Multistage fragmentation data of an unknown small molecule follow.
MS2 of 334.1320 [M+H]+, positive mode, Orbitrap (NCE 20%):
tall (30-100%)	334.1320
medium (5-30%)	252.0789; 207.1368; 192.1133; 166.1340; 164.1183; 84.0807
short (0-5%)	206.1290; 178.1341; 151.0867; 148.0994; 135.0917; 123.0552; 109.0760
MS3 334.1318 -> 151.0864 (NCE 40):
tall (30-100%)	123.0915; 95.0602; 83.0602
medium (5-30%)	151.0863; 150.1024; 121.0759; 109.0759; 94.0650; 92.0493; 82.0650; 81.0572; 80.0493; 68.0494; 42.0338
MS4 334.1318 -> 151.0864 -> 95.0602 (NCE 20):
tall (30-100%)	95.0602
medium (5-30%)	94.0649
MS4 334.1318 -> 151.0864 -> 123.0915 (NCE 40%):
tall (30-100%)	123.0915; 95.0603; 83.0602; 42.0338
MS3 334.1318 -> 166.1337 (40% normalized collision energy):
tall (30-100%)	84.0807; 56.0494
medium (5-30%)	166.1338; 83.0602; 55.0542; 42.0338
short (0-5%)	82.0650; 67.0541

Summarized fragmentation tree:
C17H21ClN3O2+ -(C8H5ClO2)-> C9H16N3+
1. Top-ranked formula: C17H20ClN3O2
2. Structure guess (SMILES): Cn1cc(C2CCN(C(=O)COc3ccccc3Cl)CC2)cn1
